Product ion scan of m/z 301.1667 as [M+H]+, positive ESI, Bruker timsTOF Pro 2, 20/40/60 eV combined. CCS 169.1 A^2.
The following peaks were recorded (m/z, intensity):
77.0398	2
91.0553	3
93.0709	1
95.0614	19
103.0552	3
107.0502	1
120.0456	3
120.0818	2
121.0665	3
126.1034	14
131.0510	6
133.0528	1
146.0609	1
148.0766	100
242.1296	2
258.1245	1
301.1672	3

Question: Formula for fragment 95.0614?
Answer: C5H7N2+
Question: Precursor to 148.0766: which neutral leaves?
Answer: C7H11N3O
Question: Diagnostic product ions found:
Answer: 91.0553 = benzyl/tropylium
Question: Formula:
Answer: C16H20N4O2
Question: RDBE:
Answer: 9
Question: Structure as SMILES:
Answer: CN(Cc1ccn(C)n1)C(=O)C1NCCOc2ccccc21
Question: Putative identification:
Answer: N-methyl-N-[(1-methyl-1H-pyrazol-3-yl)methyl]-2,3,4,5-tetrahydro-1,4-benzoxazepine-5-carboxamide
